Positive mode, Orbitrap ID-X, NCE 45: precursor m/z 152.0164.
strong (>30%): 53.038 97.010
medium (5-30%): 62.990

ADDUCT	[M+H-H2O]+
NEUTRAL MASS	169.0197
FORMULA	C7H7NO2S
RDBE	5
SMILES	n1csc(C(=O)O)c1C1CC1
